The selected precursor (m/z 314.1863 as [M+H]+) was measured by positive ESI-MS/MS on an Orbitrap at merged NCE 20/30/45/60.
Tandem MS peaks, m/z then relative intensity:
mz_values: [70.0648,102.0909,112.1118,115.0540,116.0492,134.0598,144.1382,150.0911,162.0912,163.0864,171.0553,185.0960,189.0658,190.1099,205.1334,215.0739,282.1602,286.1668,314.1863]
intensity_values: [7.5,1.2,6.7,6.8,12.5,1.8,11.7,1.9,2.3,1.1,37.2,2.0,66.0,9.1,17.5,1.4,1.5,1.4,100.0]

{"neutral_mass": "313.1790", "precursor_ion": "C18H24N3O2+", "fragments": "189.0658 C10H9N2O2+, 171.0553 C10H7N2O+, 116.0492 C8H6N+", "formula": "C18H23N3O2", "rdbe": "9", "groups": "amide; methoxy; benzene ring; piperidine; pyrazole", "smiles": "COCCC1CCN(C(=O)c2cc(-c3ccccc3)n[nH]2)CC1", "name": "4-(2-METHOXYETHYL)-1-(3-PHENYL-1H-PYRAZOLE-5-CARBONYL)PIPERIDINE"}
